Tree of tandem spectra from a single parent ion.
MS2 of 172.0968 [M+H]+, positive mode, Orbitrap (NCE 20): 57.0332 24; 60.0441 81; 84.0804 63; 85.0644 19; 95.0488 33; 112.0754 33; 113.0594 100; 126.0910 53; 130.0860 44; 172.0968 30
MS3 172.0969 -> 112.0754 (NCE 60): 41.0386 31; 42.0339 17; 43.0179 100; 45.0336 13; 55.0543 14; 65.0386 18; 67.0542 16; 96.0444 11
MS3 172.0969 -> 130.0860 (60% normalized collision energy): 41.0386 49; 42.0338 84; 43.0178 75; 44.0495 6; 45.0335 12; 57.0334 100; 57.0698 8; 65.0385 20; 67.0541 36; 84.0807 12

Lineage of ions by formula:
C8H14NO3+ -(C2H4O2)-> C6H10NO+
C8H14NO3+ -(C2H2O)-> C6H12NO2+
1. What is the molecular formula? C8H13NO3
2. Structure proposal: O=C(O)C(C)(NC(C)=O)C1CC1
